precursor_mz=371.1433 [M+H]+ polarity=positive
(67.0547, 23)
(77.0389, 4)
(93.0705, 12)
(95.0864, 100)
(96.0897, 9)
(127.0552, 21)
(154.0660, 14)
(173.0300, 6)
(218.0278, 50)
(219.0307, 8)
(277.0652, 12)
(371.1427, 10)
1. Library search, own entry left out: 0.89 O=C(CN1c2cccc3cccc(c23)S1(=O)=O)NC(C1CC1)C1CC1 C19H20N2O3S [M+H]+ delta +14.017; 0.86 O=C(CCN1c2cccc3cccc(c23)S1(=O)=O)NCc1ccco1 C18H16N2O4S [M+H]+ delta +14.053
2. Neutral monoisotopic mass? 370.1351
3. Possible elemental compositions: C20H22N2O3S (+2.5 ppm), C11H27N6O2PS2 (-3.9 ppm), C12H18F4N6O3 (-4.4 ppm); 102 CHNOPSFCl formulas within 10 ppm
4. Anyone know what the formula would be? C20H22N2O3S
5. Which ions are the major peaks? 277.0652 C13H13N2O3S+; 218.0278 C11H8NO2S+; 173.0300 C10H7NS+; 154.0660 C11H8N+; 127.0552 C10H7+; 95.0864 C7H11+; 93.0705 C7H9+; 67.0547 C5H7+
6. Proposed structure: CN(C(=O)CN1c2cccc3cccc(c23)S1(=O)=O)C(C1CC1)C1CC1
7. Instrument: Bruker timsTOF Pro 2
8. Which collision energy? 20/40/60 eV combined
9. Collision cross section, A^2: 184.9
